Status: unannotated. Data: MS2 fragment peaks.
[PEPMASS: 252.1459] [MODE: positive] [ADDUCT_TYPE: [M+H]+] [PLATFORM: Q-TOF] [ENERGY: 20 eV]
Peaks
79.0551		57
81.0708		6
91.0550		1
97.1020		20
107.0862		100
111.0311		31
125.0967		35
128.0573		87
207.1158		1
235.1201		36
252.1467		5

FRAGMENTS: 235.1201 C11H15N4O2+; 128.0573 C3H6N5O+; 125.0967 C8H13O+; 107.0862 C8H11+; 79.0551 C6H7+
FORMULA: C11H17N5O2
RDBE: 6
NAME: 4-(3-cyclopentylpropanamido)-1H-1,2,3-triazole-5-carboxamide
SMILES: NC(=O)c1n[nH]nc1NC(=O)CCC1CCCC1
